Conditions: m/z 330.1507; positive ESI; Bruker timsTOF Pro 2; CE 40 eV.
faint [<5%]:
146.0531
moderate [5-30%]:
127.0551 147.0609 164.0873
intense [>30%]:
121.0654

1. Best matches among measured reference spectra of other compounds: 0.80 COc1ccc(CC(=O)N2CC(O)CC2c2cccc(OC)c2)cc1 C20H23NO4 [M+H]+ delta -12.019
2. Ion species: [M+H]+
3. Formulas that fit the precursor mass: C13H26Cl2FN3O (-0.8 ppm), C14H24ClN5S (-2.0 ppm), C19H20FNO3 (+2.1 ppm); 44 CHNOPSFCl formulas within 10 ppm
4. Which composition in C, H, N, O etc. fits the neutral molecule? C19H20FNO3
5. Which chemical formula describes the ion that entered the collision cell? C19H21FNO3+
6. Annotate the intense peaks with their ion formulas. 164.0873 C10H11FN+; 147.0609 C10H8F+
7. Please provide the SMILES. COc1ccc(CC(=O)N2CC(O)CC2c2ccc(F)cc2)cc1
